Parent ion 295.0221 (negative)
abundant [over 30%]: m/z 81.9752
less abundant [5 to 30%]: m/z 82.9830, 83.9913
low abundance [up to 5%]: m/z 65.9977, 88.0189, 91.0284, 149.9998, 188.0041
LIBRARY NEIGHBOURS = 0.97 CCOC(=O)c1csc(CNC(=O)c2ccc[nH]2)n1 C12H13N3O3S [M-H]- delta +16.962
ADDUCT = [M-H]-
NEUTRAL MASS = 296.0289
FORMULA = C12H12N2O3S2
SMILES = CCOC(=O)c1csc(CNC(=O)c2ccsc2)n1
INSTRUMENT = Bruker timsTOF Pro 2
COLLISION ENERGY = 60 eV
CCS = 172.0
